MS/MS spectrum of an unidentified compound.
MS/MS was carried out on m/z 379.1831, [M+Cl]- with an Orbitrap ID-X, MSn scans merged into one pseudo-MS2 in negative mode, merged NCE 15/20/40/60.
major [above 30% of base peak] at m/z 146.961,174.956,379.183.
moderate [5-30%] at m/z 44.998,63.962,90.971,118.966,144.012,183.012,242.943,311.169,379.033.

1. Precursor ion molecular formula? C17H32ClN2O3S-
2. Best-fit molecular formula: C17H32N2O3S
3. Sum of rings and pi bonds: 3
4. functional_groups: sulfone; urea
5. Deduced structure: CCCCC1CCC(CNC(=O)NCC2CCS(=O)(=O)C2)CC1
